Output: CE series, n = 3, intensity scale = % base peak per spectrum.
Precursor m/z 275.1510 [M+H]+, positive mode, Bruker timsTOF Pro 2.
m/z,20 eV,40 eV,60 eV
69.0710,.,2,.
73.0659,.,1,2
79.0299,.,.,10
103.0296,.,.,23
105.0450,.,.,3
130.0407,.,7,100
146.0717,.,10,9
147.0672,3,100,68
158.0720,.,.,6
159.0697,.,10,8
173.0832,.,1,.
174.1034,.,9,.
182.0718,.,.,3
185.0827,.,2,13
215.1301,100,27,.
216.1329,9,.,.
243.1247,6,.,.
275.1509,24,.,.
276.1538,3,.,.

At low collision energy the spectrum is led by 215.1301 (C12H15N4+); at high energy, 130.0407 (C7H4N3+) takes over.
{"fragments": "215.1301 C12H15N4+, 147.0672 C7H7N4+, 130.0407 C7H4N3+", "formula": "C14H18N4O2", "smiles": "COC(=O)C(Nc1ccc2nccnc2n1)C(C)(C)C"}
